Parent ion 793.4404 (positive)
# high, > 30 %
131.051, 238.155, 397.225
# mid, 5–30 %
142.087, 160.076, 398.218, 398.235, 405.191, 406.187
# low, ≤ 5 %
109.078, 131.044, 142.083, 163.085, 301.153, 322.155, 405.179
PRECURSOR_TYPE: [2M+H]+
Deduce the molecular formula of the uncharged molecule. C22H28N4O3
Annotate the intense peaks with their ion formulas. 397.225 C22H29N4O3+, 322.155 C19H20N3O2+, 238.155 C12H20N3O2+, 163.085 C9H11N2O+, 160.076 C10H10NO+, 142.087 C7H12NO2+, 131.051 C9H7O+, 109.078 C6H9N2+
Substructures: lactam, methoxy, secondary amine, benzene ring, furan, pyrazole
SMILES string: COCCN1C(=O)CC(CNCc2cc3ccccc3o2)C1c1cnn(C)c1C
Which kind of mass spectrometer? Bruker timsTOF Pro 2
Collision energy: 20/40/60 eV combined
CCS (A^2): 285.1
